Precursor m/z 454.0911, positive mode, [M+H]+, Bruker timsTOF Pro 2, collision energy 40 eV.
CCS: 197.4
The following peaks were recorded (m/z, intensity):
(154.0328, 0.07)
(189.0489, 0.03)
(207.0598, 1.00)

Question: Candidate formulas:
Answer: C19H20FN3O5S2 (+2.2 ppm), C21H19Cl2F2N3O2 (+3.5 ppm), C16H13F6N5O4 (-7.4 ppm), C14H25Cl2NO11 (+7.4 ppm), C13H23ClF2N3O8P (-9.1 ppm); 322 CHNOPSFCl formulas within 10 ppm
Question: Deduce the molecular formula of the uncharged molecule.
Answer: C19H20FN3O5S2
Question: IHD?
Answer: 11
Question: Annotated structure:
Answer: Cc1sc2nc(C(C)OC(=O)CCNS(=O)(=O)c3ccccc3F)[nH]c(=O)c2c1C
